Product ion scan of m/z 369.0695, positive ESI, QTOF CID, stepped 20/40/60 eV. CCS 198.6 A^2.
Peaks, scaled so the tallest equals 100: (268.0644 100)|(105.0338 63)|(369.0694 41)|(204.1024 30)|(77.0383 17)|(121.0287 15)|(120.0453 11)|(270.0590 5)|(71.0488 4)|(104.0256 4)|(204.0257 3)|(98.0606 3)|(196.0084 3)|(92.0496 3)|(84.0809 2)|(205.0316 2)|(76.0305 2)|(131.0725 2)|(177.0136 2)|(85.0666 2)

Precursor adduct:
[M+H]+
Determine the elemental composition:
C14H16N4O4S2
Connectivity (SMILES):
O=C(Nc1nncs1)c1ccc(S(=O)(=O)NCC2CCCO2)cc1
